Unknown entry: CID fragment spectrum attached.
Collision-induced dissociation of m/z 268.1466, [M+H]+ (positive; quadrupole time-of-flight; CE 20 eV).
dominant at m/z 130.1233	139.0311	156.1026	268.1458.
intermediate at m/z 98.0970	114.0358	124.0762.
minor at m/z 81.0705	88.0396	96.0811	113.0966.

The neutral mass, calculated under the [M+H]+ assumption, is 268.1466 - 1.0073 = 267.1393 Da.
Accurate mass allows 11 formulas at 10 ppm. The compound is C13H18FN3O2 (+3.8 ppm, 6 rings plus double bonds).
So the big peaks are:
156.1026 C8H14NO2+, loss of C5H5FN2
139.0311 C6H4FN2O+, loss of C7H15NO
130.1233 C7H16NO+, loss of C6H3FN2O
124.0762 C7H10NO+, loss of C6H9FN2O
98.0970 C6H12N+, loss of C7H7FN2O2
Possible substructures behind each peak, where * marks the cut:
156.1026 *C(=O)N1CCC(COC)CC1
139.0311 *C(=O)Nc1ccncc1F
130.1233 *N1CCC(COC)CC1
124.0762 *CC1CCN(C(*)=O)CC1
Our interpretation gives N-(3-fluoropyridin-4-yl)-4-(methoxymethyl)piperidine-1-carboxamide (C13H18FN3O2): COCC1CCN(C(=O)Nc2ccncc2F)CC1
